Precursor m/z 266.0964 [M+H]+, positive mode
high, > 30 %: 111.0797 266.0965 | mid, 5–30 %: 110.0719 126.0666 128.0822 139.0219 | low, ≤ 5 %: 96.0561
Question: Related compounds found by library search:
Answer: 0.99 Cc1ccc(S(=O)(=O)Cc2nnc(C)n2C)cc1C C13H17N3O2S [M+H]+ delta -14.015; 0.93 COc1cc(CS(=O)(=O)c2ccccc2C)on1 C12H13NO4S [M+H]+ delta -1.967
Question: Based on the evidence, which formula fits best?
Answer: C12H15N3O2S
Question: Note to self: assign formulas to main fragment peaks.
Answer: 139.0219 C7H7OS+; 110.0719 C5H8N3+
Question: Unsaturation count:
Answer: 7
Question: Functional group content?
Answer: sulfone, benzene ring
Question: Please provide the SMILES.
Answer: C(c1nnc(C)n1C)S(=O)(=O)c1ccc(C)cc1
Question: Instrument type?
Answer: Bruker timsTOF Pro 2
Question: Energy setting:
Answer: 20/40/60 eV combined
Question: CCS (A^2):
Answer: 158.2
